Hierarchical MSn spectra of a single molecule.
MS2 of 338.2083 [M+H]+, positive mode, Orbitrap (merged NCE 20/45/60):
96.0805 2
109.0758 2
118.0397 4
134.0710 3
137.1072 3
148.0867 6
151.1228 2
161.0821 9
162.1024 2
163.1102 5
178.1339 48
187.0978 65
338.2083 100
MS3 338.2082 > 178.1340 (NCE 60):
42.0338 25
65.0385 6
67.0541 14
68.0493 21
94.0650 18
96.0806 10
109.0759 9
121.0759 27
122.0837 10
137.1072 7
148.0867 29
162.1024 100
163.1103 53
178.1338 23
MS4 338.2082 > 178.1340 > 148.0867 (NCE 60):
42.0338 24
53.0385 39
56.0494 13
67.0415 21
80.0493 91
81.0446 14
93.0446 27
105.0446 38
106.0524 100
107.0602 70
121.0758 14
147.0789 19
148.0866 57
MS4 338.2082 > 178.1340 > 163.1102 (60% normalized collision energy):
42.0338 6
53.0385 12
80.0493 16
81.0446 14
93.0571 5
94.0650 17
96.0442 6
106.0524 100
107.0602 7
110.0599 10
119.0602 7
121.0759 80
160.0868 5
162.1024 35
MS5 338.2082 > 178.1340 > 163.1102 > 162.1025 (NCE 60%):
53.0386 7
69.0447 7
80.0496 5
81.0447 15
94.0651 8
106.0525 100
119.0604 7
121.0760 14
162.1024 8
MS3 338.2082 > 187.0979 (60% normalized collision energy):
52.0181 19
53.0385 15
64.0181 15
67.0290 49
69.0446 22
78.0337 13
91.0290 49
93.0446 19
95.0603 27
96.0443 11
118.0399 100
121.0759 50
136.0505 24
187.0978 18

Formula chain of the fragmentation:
C18H24N7+ -(C8H8N4)-> C10H16N3+ -(C2H6)-> C8H10N3+
C18H24N7+ -(C8H8N4)-> C10H16N3+ -(CH3)-> C9H13N3+ -(H)-> C9H12N3+
C18H24N7+ -(C8H13N3)-> C10H11N4+
FORMULA	C18H23N7
SMILES	CCc1c(C)nc(C)nc1N1CCN(c2ccn3nccc3n2)CC1
